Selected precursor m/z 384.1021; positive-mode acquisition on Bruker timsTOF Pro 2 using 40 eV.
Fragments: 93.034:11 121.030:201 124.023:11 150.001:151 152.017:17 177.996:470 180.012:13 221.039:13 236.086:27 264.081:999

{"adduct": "[M+H]+", "neutral_mass": "383.0940", "precursor_ion": "C19H18N3O4S+", "fragments": "264.081 C12H14N3O2S+; 177.996 C8H4NO2S+; 150.001 C7H4NOS+; 121.030 C7H5O2+", "formula": "C19H17N3O4S", "rdbe": "13", "groups": "amide; phenol; benzene ring; piperazine; furan; thiazole", "smiles": "O=C(c1cnc(-c2ccco2)s1)N1CCN(C(=O)c2ccccc2O)CC1"}
